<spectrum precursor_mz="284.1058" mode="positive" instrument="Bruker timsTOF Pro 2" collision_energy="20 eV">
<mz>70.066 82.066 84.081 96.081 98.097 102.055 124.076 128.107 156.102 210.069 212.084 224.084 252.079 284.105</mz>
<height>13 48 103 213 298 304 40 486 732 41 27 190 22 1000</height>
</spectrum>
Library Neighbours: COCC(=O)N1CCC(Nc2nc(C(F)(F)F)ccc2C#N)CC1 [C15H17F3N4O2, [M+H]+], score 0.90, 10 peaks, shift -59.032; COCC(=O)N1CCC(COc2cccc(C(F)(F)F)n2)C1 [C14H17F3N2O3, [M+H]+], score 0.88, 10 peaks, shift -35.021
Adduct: [M+H]+
Candidate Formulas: C14H18ClNO3 (+3.5 ppm), C13H18NO4P (+4.2 ppm), C8H13N9OS (+7.6 ppm); 29 CHNOPSFCl formulas within 10 ppm
Formula: C14H18ClNO3
Fragments: 224.084 C12H15ClNO+, 156.102 C8H14NO2+, 128.107 C7H14NO+, 102.055 C4H8NO2+, 98.097 C6H12N+, 96.081 C6H10N+, 84.081 C5H10N+, 82.066 C5H8N+
Groups: amide; methoxy; benzene ring; piperidine; aryl chloride
Name: 1-[4-(2-chlorophenoxy)piperidin-1-yl]-2-methoxyethan-1-one
Smiles: C1CC(Oc2ccccc2Cl)CCN1C(=O)COC
